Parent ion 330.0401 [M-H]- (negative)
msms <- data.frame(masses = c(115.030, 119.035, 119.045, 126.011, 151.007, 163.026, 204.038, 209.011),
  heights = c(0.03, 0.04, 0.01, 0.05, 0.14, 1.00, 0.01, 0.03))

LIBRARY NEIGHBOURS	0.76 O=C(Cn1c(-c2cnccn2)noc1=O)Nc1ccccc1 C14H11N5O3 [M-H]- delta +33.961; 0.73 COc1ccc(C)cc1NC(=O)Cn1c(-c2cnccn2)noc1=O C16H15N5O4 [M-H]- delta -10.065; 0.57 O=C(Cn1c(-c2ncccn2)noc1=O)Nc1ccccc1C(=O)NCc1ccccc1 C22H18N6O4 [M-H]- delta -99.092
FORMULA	C14H10ClN5O3
FRAGMENTS	163.026 C6H3N4O2-, 126.011 C6H5ClN-, 119.035 C5H3N4-
GROUPS	amide; benzene ring; pyrimidine; aryl chloride
SMILES	O=C(Cn1c(-c2ncccn2)noc1=O)Nc1ccccc1Cl
INSTRUMENT	Bruker timsTOF Pro 2
COLLISION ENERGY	40 eV
CCS	165.9
